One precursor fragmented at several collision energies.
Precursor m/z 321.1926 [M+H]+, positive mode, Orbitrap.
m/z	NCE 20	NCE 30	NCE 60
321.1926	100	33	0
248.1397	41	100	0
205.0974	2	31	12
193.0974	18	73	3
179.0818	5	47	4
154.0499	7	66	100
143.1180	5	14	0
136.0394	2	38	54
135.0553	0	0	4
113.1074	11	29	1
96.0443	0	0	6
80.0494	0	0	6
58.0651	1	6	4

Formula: C16H24N4O3
Smiles: CCNC(=O)CN1CCCN(C(=O)c2cccn(C)c2=O)CC1
